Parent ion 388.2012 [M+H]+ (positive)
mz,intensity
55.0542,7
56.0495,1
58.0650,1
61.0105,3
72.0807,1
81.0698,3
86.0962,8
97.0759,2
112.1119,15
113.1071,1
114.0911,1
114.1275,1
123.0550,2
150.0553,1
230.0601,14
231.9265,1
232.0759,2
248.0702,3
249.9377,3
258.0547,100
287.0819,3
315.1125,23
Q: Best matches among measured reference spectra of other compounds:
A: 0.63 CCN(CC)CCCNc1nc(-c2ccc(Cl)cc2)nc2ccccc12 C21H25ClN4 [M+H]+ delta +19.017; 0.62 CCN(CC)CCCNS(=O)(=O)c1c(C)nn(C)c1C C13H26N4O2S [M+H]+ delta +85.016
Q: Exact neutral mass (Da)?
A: 387.1947
Q: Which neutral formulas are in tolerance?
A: C15H31ClFN3O5 (+0.8 ppm), C14H23F2N9O2 (-0.9 ppm), C14H31FN3O6P (+1.2 ppm), C24H25N3O2 (-1.9 ppm); 39 CHNOPSFCl formulas within 5 ppm
Q: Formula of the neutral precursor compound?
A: C24H25N3O2
Q: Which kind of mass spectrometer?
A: Orbitrap ID-X
Q: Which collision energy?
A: NCE 45%
